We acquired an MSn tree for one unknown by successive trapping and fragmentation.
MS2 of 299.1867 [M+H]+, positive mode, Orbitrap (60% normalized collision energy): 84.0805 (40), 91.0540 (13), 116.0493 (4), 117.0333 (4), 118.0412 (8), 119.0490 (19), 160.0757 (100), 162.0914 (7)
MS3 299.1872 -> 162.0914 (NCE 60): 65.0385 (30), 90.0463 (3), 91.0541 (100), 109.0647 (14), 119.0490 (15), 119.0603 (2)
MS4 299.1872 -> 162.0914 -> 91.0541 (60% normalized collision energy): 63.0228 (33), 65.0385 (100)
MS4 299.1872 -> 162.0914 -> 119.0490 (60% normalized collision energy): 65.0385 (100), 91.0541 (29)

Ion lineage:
C17H23N4O+ -(C7H11N3)-> C10H12NO+ -(C3H5NO)-> C7H7+
C17H23N4O+ -(C7H11N3)-> C10H12NO+ -(C2H5N)-> C8H7O+
Q: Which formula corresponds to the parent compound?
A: C17H22N4O
Q: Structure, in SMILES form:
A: C(CNC(=O)c1cccc(Cn2ccnc2)c1)N1CCCC1
